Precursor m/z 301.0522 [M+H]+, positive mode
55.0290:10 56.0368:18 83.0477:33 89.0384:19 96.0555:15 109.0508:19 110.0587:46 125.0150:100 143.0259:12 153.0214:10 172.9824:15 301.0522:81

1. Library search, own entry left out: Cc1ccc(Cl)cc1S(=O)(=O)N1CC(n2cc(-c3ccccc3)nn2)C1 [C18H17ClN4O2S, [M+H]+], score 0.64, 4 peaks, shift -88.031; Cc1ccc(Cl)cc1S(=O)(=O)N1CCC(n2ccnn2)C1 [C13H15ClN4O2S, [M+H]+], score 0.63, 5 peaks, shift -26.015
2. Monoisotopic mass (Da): 300.0448
3. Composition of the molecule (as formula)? C11H13ClN4O2S
4. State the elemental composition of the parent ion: C11H14ClN4O2S+
5. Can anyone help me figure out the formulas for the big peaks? 172.9824 C7H6ClOS+, 125.0150 C7H6Cl+, 110.0587 C4H6N4+, 109.0508 C4H5N4+, 96.0555 C4H6N3+, 89.0384 C7H5+, 83.0477 C3H5N3+
6. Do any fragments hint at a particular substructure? 125.0150 = chlorobenzyl
7. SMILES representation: Cc1ccc(Cl)cc1S(=O)(=O)NCCc1ncn[nH]1
8. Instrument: Orbitrap ID-X, MSn scans merged into one pseudo-MS2
9. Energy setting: NCE 20/30/40/60 merged
